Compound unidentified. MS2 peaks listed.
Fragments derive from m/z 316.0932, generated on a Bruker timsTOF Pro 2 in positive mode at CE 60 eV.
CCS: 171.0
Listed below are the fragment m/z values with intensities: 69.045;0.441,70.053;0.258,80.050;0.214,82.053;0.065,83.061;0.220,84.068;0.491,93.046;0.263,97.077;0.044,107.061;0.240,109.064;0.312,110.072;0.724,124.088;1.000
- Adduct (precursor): [M+H]+
- MolecularFormula: C13H15F2N3O2S
- Resolved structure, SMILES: O=S(=O)(Nc1cn(C)nc1CC)c1cc(C)c(F)cc1F
